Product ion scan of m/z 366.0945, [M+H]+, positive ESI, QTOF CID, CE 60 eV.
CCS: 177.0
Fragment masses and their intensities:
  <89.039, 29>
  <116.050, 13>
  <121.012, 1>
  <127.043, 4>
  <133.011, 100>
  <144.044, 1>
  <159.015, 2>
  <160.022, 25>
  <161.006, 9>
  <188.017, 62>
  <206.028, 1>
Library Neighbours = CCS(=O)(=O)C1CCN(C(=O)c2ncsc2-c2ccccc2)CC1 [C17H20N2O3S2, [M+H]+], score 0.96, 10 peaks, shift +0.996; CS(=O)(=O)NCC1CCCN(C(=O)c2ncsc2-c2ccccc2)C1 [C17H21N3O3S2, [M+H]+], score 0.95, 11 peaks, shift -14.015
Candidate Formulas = C8H12F5N7O4 (+0.4 ppm), C16H19N3O3S2 (+1.2 ppm), C10H17Cl2N9O2 (-2.7 ppm), C16H22ClF2NS2 (+6.0 ppm), C27H11NO (+8.7 ppm); 121 CHNOPSFCl formulas within 10 ppm
Formula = C16H19N3O3S2
Groups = amide, sulfonamide, benzene ring, piperazine, thiazole
Smiles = CC1CN(C(=O)c2ncsc2-c2ccccc2)CCN1S(C)(=O)=O
